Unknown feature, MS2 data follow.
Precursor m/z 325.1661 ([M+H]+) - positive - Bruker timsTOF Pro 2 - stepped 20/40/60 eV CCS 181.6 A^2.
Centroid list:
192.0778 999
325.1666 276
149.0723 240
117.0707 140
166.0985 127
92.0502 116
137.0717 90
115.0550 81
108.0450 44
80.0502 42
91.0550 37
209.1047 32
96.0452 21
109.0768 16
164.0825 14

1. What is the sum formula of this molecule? C18H20N4O2
2. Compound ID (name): N-(2,3-dihydro-1H-inden-2-yl)-3-methyl-4-oxo-3H,4H,5H,6H,7H,8H-pyrido[3,4-d]pyrimidine-7-carboxamide
3. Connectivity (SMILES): C1Cc2c(ncn(C)c2=O)CN1C(=O)NC1Cc2ccccc2C1
